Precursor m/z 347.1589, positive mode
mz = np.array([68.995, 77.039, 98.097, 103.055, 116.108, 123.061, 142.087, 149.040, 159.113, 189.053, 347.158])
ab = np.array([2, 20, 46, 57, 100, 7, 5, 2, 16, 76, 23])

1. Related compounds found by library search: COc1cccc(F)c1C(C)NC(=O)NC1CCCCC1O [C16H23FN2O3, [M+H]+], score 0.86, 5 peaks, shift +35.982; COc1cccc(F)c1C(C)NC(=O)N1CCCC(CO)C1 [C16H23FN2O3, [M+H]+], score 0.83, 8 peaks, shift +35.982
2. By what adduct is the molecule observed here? [M+H]+
3. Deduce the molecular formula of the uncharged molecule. C16H21F3N2O3
4. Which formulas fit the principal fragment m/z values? 189.053 C9H8F3O+; 159.113 C7H15N2O2+; 142.087 C7H12NO2+; 116.108 C6H14NO+; 103.055 C8H7+; 98.097 C6H12N+; 77.039 C6H5+
5. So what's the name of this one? 2,6-dimethyl-N-{1-[4-(trifluoromethoxy)phenyl]ethyl}morpholine-4-carboxamide
6. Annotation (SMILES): CC1CN(C(=O)NC(C)c2ccc(OC(F)(F)F)cc2)CC(C)O1
7. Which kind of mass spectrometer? Bruker timsTOF Pro 2
8. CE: 20/40/60 eV combined
9. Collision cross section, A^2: 182.9
